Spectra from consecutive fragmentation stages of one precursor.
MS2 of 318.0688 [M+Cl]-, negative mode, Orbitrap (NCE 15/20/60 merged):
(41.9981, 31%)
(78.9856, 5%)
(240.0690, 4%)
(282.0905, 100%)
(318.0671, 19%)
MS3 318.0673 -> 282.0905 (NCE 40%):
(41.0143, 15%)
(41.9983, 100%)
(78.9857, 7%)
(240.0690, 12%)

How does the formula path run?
C12H17ClN3O3S- -(ClH)-> C12H16N3O3S-
1. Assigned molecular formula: C12H17N3O3S
2. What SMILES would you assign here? CC(C)c1ccc(C(=O)N=C(N)N)cc1S(C)(=O)=O
